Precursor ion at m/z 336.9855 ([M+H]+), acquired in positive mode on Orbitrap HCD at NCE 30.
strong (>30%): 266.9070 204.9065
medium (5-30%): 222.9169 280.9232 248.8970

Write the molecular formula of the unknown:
C10H13BrN2O4S
Resolved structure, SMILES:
O(C)C(=O)c1nc(NC(=O)OC(C)(C)C)sc1Br
